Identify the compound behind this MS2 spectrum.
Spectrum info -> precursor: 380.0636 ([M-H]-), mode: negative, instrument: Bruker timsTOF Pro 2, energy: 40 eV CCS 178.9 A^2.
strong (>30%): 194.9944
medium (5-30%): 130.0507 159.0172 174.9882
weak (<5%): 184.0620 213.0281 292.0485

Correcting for [M-H]-, the parent compound comes out at 380.0636 + 1.0073 = 381.0709 Da.
Accurate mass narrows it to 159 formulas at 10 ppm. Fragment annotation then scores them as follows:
C17H11N5O6 -0.1 ppm, 100%
C13H16FNO11 +0.4 ppm, 100%
C17H19NO5S2 +1.1 ppm, 100%
C14H15ClF3N3O4 +1.5 ppm, 98%
C12H12ClN9O4 +2.1 ppm, 100%
Fragment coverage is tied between C14H15ClF3N3O4 and C17H11N5O6; the assignment is C14H15ClF3N3O4 (+1.5 ppm, RDBE 7).
Formulas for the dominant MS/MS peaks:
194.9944 C6H3ClF3N2-, loss of C8H11NO4
184.0620 C8H10NO4-, loss of C6H4ClF3N2
174.9882 C6H2ClF2N2-, loss of C8H12FNO4
159.0172 C6H2F3N2-, loss of C8H12ClNO4
130.0507 C5H8NO3-, loss of C9H6ClF3N2O
Explained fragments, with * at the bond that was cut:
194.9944 *Nc1ncc(C(F)(F)F)cc1Cl
184.0620 *CCC(=O)N1CCOC(C(=O)O)C1
159.0172 *Nc1ncc(C(F)(F)F)cc1*
130.0507 *N1CCOC(C(=O)O)C1
Structure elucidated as O=C(O)C1CN(C(=O)CCNc2ncc(C(F)(F)F)cc2Cl)CCO1; its formula is C14H15ClF3N3O4.
Without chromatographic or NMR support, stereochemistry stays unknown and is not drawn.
